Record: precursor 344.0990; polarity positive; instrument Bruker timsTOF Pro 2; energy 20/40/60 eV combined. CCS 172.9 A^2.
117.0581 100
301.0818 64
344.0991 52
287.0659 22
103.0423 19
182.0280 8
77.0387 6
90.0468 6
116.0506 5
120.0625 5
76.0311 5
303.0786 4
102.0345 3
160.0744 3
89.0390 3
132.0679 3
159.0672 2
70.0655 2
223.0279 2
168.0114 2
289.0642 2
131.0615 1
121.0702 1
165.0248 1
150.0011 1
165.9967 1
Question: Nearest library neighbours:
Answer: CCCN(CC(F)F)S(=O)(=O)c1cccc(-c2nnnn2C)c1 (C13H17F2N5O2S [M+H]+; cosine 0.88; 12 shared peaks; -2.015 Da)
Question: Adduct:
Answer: [M+H]+
Question: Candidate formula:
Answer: C13H15F2N5O2S
Question: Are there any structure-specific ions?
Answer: 77.0387 = phenyl
Question: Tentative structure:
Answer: Cn1nnnc1-c1cccc(S(=O)(=O)N(CC(F)F)C2CC2)c1
